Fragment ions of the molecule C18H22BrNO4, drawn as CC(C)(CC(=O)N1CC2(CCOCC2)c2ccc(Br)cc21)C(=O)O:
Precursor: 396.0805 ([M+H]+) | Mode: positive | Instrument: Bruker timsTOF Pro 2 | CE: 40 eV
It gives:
184.0763	423
185.0838	558
187.0641	502
197.0843	718
209.9552	927
215.0954	888
221.9912	441
237.9877	436
248.0075	467
249.9873	950
264.0030	660
265.9823	401
276.0028	899
294.0134	999
308.0655	375
378.0705	501
CCS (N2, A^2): 186.1
